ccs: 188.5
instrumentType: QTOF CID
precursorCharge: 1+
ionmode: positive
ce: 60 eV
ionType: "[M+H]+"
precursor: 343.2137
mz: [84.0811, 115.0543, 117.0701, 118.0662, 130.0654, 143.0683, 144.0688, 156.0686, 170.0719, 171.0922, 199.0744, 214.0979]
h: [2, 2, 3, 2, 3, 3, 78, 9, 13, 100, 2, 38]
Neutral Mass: 342.2056
Precursor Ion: C19H27N4O2+
Fragments: 214.0979 C12H12N3O+; 171.0922 C11H11N2+; 144.0688 C9H8N2+
Formula: C19H26N4O2
Rdbe: 9
Groups: urea, benzene ring, imidazole
Smiles: CCN(CC1CCCO1)C(=O)NC(C)c1cccc(-n2ccnc2)c1
